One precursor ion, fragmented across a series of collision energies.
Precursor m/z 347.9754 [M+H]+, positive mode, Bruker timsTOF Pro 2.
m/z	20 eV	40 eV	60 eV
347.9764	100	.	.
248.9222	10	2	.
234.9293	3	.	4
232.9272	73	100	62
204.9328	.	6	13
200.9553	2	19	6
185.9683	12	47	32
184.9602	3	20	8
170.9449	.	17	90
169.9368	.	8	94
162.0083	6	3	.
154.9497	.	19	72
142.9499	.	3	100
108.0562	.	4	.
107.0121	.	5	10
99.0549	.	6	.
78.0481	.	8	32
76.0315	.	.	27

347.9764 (C9H11BrN5O3S+) rules the low-energy spectrum, and 142.9499 (C5H4Br+) rules the high-energy one.
What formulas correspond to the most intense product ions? 248.9222 C7H6BrO3S+; 232.9272 C7H6BrO2S+; 204.9328 C6H6BrOS+; 184.9602 C7H6BrO+; 170.9449 C6H4BrO+; 154.9497 C6H4Br+; 142.9499 C5H4Br+; 78.0481 C6H6+. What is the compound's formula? C9H10BrN5O3S. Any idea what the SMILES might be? COc1ccc(S(=O)(=O)Nc2nnn(C)n2)cc1Br.
